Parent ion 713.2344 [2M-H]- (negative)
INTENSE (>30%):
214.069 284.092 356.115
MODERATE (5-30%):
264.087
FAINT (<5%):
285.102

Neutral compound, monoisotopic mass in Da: 357.1210
State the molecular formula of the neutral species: C17H21F2NO3S
Key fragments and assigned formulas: 284.092 C14H16F2NOS-, 214.069 C10H10F2NO2-
Groups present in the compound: carboxylic acid; amide; thioether; benzene ring; aryl fluoride
What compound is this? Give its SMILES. O=C(O)CCN(Cc1cccc(F)c1F)C(=O)CC1CCSCC1
Instrument: Bruker timsTOF Pro 2
Energy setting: 40 eV
CCS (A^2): 257.9
